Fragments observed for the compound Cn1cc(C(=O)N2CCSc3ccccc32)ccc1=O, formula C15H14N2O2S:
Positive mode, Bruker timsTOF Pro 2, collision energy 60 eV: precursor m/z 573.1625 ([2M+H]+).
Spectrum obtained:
abundant [above 30% of base peak] | 287.0846 138.0554
less abundant [5-30%] | 150.0364
low abundance [below 5%] | 255.1134
CCS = 250.3
